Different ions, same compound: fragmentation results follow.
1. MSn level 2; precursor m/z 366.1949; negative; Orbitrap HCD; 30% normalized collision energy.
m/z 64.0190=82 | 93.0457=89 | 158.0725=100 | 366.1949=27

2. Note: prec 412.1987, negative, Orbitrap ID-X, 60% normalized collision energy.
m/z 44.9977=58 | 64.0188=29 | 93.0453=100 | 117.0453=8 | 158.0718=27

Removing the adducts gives 367.2022 from 366.1949 as [M-H]-; 367.2005 from 412.1987 as [M+HCOO]-.
FORMULA: C20H25N5O2
FRAGMENTS: from the [M+HCOO]- precursor, 158.0718 C9H8N3-, 93.0453 C5H5N2-, 64.0188 C4H2N-
SMILES: Cc1c(C(=O)NC2CCN(C(=O)C3CC3)CC2C)cnn1-c1ccncc1
